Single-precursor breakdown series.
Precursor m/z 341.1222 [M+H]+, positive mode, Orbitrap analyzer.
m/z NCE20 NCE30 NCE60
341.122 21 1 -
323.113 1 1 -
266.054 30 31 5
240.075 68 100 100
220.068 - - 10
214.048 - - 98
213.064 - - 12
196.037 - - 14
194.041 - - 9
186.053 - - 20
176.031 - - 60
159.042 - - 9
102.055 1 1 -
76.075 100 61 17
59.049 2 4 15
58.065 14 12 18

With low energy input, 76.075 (C3H10NO+) is the prominent product ion; with high energy input, 240.075 (C11H9F3N3+) is.
1. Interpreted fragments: 266.054 C12H7F3N3O+; 240.075 C11H9F3N3+; 220.068 C11H8F2N3+; 76.075 C3H10NO+; 59.049 C3H7O+; 58.065 C3H8N+
2. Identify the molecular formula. C15H15F3N4O2
3. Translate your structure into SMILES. CC(CO)NC(=O)Nc1cnc(-c2cccc(C(F)(F)F)c2)cn1
